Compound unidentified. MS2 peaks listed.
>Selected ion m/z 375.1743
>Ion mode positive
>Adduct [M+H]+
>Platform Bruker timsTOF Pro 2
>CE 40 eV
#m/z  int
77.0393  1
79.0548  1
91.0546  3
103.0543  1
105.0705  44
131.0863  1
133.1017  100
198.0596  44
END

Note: [M+H]+ assumed; M = 375.1743 - 1.0073 = 374.1670 Da.
Mass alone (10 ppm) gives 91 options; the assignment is C20H26N2O3S, error +1.6 ppm, RDBE 9.
Breaking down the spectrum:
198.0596 C9H12NO2S+, loss of C11H15NO
133.1017 C10H13+, loss of C10H14N2O3S
105.0705 C8H9+, loss of C12H18N2O3S
91.0546 C7H7+, loss of C13H20N2O3S; benzyl/tropylium
Suggested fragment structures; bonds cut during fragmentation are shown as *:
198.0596 *CNc1cc(S(C)(=O)=O)ccc1C
133.1017 *C(C)c1ccc(CC)cc1
105.0705 *c1ccc(CC)cc1
Final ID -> CCc1ccc(C(C)NC(=O)CNc2cc(S(C)(=O)=O)ccc2C)cc1 | C20H26N2O3S
